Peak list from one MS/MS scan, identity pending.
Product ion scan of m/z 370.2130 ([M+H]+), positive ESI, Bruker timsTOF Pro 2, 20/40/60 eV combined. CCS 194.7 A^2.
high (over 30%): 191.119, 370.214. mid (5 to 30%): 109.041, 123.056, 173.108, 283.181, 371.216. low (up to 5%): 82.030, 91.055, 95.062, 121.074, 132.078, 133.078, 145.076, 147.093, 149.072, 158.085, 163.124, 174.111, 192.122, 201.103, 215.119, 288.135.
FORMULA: C21H27N3O3
GROUPS: amide; phenol; benzene ring; morpholine; pyrazole
SMILES: Cn1cc(C(=O)N2CCOC(c3cccc(O)c3)C2)c(C2CCCCC2)n1
